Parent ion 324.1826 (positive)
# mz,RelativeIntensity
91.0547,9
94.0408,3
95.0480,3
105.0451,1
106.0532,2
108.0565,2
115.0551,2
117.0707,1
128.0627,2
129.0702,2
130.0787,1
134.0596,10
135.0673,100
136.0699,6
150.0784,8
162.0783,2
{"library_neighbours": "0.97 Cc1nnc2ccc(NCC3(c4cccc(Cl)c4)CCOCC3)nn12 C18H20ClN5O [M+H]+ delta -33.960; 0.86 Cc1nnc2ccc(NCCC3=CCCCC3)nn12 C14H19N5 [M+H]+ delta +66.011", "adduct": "[M+H]+", "candidate_formulas": "C18H21N5O (+2.2 ppm), C16H26N3O2P (-2.9 ppm), C17H26ClN3O (-3.5 ppm), C13H21F4N5 (+6.2 ppm), C17H25NO5 (+6.3 ppm); 22 CHNOPSFCl formulas within 10 ppm", "formula": "C18H21N5O", "precursor_ion": "C18H22N5O+", "smiles": "Cc1nnc2ccc(NCC3(c4ccccc4)CCOCC3)nn12", "instrument": "Bruker timsTOF Pro 2", "collision_energy": "60 eV", "ccs": "181.1"}
